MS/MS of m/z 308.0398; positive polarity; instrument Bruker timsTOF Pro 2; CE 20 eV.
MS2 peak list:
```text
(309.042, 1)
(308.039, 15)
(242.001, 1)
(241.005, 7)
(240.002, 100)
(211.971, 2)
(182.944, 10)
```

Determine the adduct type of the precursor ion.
[M+H]+
Calc. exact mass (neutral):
307.0320
Candidate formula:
C13H14BrN3O
Structure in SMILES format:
O=C(NCCCn1ccnc1)c1cccc(Br)c1
Q: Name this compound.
3-bromo-N-[3-(1H-imidazol-1-yl)propyl]benzamide
